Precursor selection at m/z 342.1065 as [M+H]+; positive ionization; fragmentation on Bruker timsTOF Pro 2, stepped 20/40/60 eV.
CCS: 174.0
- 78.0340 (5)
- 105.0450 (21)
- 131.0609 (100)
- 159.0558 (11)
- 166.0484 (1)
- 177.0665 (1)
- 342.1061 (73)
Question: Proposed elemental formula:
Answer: C15H14F3N3O3
Question: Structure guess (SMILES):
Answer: C1C(C(=O)O)C(C(F)(F)F)CN1C(=O)Cc1cn2ccccc2n1
